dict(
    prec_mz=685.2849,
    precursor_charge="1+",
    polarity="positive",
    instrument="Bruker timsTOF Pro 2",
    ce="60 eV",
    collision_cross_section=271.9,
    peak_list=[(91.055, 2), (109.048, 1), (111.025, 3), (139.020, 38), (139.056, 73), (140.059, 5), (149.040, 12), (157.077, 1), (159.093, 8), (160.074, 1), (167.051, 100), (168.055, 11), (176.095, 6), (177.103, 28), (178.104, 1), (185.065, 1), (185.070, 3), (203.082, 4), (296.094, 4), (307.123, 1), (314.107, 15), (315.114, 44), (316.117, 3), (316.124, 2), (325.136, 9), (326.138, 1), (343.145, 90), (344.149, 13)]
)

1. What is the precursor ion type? [2M+H]+
2. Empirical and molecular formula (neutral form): C19H19FN2O3
3. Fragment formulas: 315.114 C17H16FN2O3+; 176.095 C10H12N2O+; 167.051 C9H8FO2+; 149.040 C9H6FO+
4. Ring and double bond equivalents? 11
5. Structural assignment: CCOc1c(F)cccc1C(=O)Nc1ccc2c(c1)CCCC(=O)N2
